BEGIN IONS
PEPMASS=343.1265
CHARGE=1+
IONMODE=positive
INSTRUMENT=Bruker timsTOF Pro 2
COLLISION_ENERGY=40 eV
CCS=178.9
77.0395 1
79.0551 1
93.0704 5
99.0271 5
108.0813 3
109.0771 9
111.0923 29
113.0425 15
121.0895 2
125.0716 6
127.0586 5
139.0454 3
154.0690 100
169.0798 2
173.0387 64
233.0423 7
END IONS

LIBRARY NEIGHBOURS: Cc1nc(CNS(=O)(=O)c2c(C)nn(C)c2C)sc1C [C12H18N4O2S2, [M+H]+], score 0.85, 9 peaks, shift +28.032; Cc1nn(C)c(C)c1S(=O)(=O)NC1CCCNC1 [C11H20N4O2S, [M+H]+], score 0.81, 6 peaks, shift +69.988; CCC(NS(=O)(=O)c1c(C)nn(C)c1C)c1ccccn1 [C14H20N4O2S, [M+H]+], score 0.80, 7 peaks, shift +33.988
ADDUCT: [M+H]+
FORMULA: C14H22N4O2S2
PRECURSOR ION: C14H23N4O2S2+
SMILES: Cc1nn(C)c(C)c1S(=O)(=O)NCc1nc(C(C)(C)C)cs1
